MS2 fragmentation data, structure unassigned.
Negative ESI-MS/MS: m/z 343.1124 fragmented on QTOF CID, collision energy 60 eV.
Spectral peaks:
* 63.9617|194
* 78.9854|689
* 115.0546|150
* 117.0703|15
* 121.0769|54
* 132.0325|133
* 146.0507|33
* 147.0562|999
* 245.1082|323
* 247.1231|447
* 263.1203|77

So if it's [M-H]-, the molecule itself is 343.1124 + 1.0073 = 344.1197 Da.
79 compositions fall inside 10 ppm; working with C18H20N2O3S (+0.6 ppm; RDBE 10).
Key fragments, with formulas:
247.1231 C17H15N2-, loss of CH4O3S
245.1082 C17H13N2-, loss of CH6O3S
147.0562 C8H7N2O-, loss of C10H12O2S
78.9854 CH3O2S-, loss of C17H16N2O
63.9617 O2S-, loss of C18H19N2O
Observed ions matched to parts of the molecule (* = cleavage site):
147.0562 *Nc1ccc(C)cc1NC(*)=O
78.9854 *S(C)(=O)=O
We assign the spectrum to N-(2-methanesulfonamido-5-methylphenyl)-2,3-dihydro-1H-indene-4-carboxamide, formula C18H20N2O3S, SMILES Cc1ccc(NS(C)(=O)=O)c(NC(=O)c2cccc3c2CCC3)c1.
